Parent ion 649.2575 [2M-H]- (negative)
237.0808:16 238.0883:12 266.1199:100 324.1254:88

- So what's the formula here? C16H20FNO5
- Fragmentation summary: 324.1254 C16H19FNO5-, 266.1199 C14H17FNO3-, 238.0883 C12H13FNO3-
- Best-matching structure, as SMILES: CCOc1cc(C(=O)N2CC(C)C(F)C2)ccc1OCC(=O)O
- Instrument: Bruker timsTOF Pro 2
- CE: 20/40/60 eV combined
- Collision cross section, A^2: 239.8
